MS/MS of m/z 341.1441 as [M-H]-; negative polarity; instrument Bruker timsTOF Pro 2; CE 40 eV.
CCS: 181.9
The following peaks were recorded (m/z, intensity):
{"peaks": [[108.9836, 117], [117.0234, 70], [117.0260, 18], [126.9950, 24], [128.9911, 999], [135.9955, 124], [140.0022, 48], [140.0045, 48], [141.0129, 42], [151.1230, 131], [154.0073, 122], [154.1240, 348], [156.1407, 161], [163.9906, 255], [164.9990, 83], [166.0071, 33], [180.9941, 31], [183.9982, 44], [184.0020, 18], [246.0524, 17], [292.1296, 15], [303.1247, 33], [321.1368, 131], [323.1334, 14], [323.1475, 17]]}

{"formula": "C17H24ClFN2O2", "smiles": "CC(C)C1(CO)CCCN(C(=O)NCc2ccc(Cl)cc2F)C1"}
